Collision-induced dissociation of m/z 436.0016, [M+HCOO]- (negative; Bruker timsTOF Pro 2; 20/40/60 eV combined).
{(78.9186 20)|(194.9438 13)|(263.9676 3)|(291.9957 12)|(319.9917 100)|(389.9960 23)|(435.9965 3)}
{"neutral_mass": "391.0031", "formula": "C15H13BrF3NO3", "smiles": "c1c(C(=O)N2CCCC2C(O)C(F)(F)F)oc2ccc(Br)cc12", "name": "1-[1-(5-bromo-1-benzofuran-2-carbonyl)pyrrolidin-2-yl]-2,2,2-trifluoroethan-1-ol"}
